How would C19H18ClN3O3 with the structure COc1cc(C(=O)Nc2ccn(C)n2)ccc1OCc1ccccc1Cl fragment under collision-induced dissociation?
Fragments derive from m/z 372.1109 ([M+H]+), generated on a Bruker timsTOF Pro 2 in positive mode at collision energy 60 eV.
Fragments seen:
m/z 89.0386/121 C7H5+, 96.0559/115 C4H6N3+, 97.0636/127 C6H9O+, 98.0715/149 C4H8N3+, 121.0287/162 C7H5O2+, 122.0368/285, 124.0510/210 C5H6N3O+, 125.0158/999 C7H6Cl+, 149.0241/399 C8H5O3+, 226.0620/106 C12H8N3O2+, 228.0775/751 C12H10N3O2+.
Collision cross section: 194.8
